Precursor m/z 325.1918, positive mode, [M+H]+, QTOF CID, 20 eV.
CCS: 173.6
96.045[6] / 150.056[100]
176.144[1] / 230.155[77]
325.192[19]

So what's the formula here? C20H24N2O2
Elemental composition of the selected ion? C20H25N2O2+
What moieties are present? amide, benzene ring, pyridine, piperidine
Output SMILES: CC1(c2ccccc2)CCCN(C(=O)CCn2ccccc2=O)C1
